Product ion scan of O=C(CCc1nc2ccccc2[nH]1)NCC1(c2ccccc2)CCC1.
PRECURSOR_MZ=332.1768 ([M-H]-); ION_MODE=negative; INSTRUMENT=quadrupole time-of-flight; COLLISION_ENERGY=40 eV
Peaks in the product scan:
# +++, 30-100%
132.0818 [C9H10N-]	143.0613 [C9H7N2-]	171.0563 [C10H7N2O-]
# ++, 5-30%
332.1795 [C21H22N3O-]
# +, 0-5%
117.0463 [C7H5N2-]	130.0537 [C8H6N2-]	145.0761 [C9H9N2-]
